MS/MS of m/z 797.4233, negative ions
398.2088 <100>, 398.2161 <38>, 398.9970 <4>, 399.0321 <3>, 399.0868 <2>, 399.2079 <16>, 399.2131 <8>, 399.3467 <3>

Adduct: [2M-H]-
Formula: C22H29N3O4
Instrument: Bruker timsTOF Pro 2
Collision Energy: 20 eV
Ccs: 285.4
